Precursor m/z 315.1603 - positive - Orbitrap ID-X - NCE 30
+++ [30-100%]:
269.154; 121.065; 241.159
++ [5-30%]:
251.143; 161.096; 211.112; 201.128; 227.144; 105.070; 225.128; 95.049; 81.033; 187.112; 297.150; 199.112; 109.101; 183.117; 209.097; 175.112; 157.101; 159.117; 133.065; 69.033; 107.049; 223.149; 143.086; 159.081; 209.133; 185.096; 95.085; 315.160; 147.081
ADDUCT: [M+H]+
FORMULA: C19H22O4
CLASS: Prenol lipids / Diterpenoids
SMILES: CC1=CC(=O)CC2C1CCC(C)C21COC(c2ccoc2)C1=O
